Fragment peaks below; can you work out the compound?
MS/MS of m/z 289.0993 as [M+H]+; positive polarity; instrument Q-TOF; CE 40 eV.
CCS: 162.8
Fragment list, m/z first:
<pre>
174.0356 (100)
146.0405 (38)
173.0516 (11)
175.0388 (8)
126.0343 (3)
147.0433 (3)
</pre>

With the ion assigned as [M+H]+, the free molecule has mass 289.0993 - 1.0073 = 288.0920.
Filtering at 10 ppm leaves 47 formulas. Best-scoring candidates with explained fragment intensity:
C15H13FN2O3 +3.5 ppm, 100%
C8H21N2O5PS +4.0 ppm, 98%
C9H14FN6O2P +7.1 ppm, 100%
Equal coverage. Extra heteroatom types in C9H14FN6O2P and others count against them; C15H13FN2O3 stands (+3.5 ppm, RDBE 10).
Fragments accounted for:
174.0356 C10H5FNO+, loss of C5H9NO2
173.0516 C10H6FN2+, loss of C5H8O3
146.0405 C9H5FN+, loss of C6H9NO3
126.0343 C9H4N+, loss of C6H10FNO3
Our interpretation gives 6-fluoro-N-(3-methyl-2-oxooxolan-3-yl)quinoline-8-carboxamide (C15H13FN2O3): CC1(NC(=O)c2cc(F)cc3cccnc23)CCOC1=O
